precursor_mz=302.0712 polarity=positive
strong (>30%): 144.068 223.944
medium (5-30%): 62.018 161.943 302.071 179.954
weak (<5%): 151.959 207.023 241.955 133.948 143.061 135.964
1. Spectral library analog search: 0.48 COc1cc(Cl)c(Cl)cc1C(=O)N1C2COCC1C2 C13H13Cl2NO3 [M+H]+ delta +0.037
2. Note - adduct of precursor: [M+H]+
3. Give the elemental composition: C13H11N5O2S
4. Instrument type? Orbitrap ID-X
5. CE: 20% (normalized)
